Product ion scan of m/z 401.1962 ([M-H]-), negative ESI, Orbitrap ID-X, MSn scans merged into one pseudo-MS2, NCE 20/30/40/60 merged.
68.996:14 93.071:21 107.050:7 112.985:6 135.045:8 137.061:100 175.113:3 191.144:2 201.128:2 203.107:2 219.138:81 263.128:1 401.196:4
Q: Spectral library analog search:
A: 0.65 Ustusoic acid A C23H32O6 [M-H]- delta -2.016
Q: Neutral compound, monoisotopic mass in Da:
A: 402.2042
Q: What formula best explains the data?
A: C23H30O6
Q: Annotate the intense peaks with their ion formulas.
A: 219.138 C14H19O2-, 137.061 C8H9O2-, 135.045 C8H7O2-, 107.050 C7H7O-, 93.071 C7H9-
Q: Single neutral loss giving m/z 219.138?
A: C9H10O4
Q: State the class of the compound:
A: Fatty acid esters
Q: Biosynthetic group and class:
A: Terpenoids > Sesquiterpenoids
Q: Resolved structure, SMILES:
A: CC=CC=CC=CC(=O)OC1C=C(C=O)C(O)(C(=O)O)C2(C)CCCC(C)(C)C12
Q: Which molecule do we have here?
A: Ustusoic acid B
